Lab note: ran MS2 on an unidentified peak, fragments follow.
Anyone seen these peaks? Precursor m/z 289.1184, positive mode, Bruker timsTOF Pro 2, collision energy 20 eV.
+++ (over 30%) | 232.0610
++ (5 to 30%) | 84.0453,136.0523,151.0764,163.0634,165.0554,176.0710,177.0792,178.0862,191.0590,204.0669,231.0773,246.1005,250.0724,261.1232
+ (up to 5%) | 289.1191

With [M+H]+ as the ion type, we get M = 289.1184 - 1.0073 = 288.1111.
10 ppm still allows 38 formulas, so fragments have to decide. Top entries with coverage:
C15H16N2O4 +0.4 ppm, 97%
C8H16N8O2S -2.0 ppm, 97%
C10H17ClN6O2 +3.4 ppm, 93%
C9H17N6O3P +4.0 ppm, 97%
C8H13FN8O3 +5.8 ppm, 97%
Parsimony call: C15H16N2O4 (+0.4 ppm, RDBE 9) beats C8H16N8O2S, which covers the fragments equally but needs more heteroatom kinds.
Main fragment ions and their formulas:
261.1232 C14H17N2O3+, loss of carbon monoxide (CO)
246.1005 C13H14N2O3+, loss of C2H3O
232.0610 C12H10NO4+, loss of C3H7N
231.0773 C12H11N2O3+, loss of C3H6O
204.0669 C11H10NO3+, loss of C4H7NO
177.0792 C10H11NO2+, loss of C5H6NO2
176.0710 C10H10NO2+, loss of C5H7NO2
136.0523 C8H8O2+, loss of C7H9N2O2
84.0453 C4H6NO+, loss of C11H11NO3
Proposed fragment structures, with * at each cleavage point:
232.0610 *C(=O)c1cc(-c2cc(OC)ccc2OC)on1
204.0669 *c1cc(-c2cc(OC)ccc2OC)on1
136.0523 *c1cc(OC)ccc1OC
84.0453 *C(=O)NC1CC1
Pretty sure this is c1(-c2cc(C(=O)NC3CC3)no2)cc(OC)ccc1OC - formula checks out as C15H16N2O4.
